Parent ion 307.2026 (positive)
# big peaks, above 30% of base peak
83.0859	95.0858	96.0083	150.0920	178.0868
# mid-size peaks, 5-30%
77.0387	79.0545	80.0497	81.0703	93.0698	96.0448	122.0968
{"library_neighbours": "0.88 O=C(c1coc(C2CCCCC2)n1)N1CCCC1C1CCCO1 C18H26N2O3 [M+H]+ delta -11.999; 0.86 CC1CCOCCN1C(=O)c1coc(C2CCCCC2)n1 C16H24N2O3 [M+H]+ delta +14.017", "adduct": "[M+H]+", "neutral_mass": "306.1943", "candidate_formulas": "C16H31ClO3 (-2.8 ppm), C17H26N2O3 (+3.2 ppm), C15H23FN6 (-4.9 ppm), C11H27N6O2P (+6.6 ppm), C12H24F2N6O (-8.6 ppm); 15 CHNOPSFCl formulas within 10 ppm", "formula": "C17H26N2O3", "precursor_ion": "C17H27N2O3+", "fragments": "178.0868 C10H12NO2+, 150.0920 C9H12NO+, 96.0083 C4H2NO2+", "groups": "amide; methoxy; piperidine", "smiles": "COC1(C)CCN(C(=O)c2coc(C3CCCCC3)n2)CC1", "instrument": "Bruker timsTOF Pro 2", "collision_energy": "60 eV", "ccs": "179.0"}
